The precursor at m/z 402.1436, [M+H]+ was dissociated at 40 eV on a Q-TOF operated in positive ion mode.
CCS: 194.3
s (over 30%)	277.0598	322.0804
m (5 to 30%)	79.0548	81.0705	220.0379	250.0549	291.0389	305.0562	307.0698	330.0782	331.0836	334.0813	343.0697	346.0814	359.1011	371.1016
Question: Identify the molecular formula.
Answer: C21H18F3N3O2
Question: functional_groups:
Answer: amide; benzene ring; pyridine; pyrrolidine; trifluoromethyl
Question: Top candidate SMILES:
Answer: Cc1noc2nc(-c3cccc(C(F)(F)F)c3)cc(C(=O)N3CC4CC3(C)C4)c12
